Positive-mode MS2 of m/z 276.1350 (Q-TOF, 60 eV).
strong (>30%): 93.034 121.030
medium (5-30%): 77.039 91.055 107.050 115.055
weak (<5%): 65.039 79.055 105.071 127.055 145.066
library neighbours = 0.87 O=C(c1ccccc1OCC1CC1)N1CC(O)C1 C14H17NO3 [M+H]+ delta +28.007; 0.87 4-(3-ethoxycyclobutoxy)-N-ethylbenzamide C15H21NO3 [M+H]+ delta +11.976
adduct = [M+H]+
formula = C14H17N3O3
diagnostic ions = 77.039 = phenyl
smiles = CCCOc1ccccc1C(=O)Nc1nonc1CC
